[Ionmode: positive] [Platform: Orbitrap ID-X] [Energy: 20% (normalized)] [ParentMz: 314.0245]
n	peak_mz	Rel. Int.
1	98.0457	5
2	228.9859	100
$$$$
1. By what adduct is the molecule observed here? [M+H]+
2. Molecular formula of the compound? C10H12BrN5O2
3. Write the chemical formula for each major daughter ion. 228.9859 C9H10BrO2+; 98.0457 C2H4N5+
4. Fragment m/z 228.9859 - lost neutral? CH3N5
5. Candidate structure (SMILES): COc1cc(CNc2nn[nH]n2)cc(Br)c1OC
